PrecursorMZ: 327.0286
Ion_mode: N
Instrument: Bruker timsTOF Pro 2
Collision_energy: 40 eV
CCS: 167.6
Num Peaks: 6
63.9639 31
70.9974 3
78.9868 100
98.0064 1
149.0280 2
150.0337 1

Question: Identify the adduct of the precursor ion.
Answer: [M-H]-
Question: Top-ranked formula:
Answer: C13H13FN2O3S2
Question: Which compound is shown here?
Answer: N-[4-fluoro-2-(methanesulfonylmethyl)phenyl]-4-methyl-1,3-thiazole-5-carboxamide
Question: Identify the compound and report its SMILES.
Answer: Cc1ncsc1C(=O)Nc1ccc(F)cc1CS(C)(=O)=O
